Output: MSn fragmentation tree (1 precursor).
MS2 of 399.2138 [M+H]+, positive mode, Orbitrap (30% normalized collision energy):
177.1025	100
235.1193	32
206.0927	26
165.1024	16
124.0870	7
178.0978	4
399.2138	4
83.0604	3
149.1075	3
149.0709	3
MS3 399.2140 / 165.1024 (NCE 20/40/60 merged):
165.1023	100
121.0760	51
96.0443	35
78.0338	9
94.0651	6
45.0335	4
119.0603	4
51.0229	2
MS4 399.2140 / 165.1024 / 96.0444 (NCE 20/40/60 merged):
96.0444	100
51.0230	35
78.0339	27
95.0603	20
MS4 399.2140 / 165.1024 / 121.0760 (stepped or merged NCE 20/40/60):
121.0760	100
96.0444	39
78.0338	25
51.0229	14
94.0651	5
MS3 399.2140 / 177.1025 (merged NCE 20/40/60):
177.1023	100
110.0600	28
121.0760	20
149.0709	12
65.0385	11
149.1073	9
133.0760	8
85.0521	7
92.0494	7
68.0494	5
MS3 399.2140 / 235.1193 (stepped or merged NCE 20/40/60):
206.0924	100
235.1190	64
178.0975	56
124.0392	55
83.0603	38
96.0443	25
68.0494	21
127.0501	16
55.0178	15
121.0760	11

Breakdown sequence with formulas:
C20H27N6O3+, minus C11H14N4O2 gives C9H13N2O+, minus C4H7N gives C5H6NO+
C20H27N6O3+, minus C11H14N4O2 gives C9H13N2O+, minus C2H4O gives C7H9N2+
C20H27N6O3+, minus C10H14N4O2 gives C10H13N2O+
C20H27N6O3+, minus C9H12N2O gives C11H15N4O2+
Give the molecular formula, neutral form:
C20H26N6O3
SMILES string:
C1(C(=O)NCc2cccnc2N2CCOCC2)CC(=O)N(C)C1c1nccn1C
